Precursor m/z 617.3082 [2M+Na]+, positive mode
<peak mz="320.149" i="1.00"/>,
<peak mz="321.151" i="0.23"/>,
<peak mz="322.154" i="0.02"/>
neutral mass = 297.1590
formula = C16H19N5O
precursor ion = C32H38N10NaO2+
fragments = 320.149 C16H19N5NaO+
instrument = Bruker timsTOF Pro 2
collision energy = 20 eV
ccs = 240.4
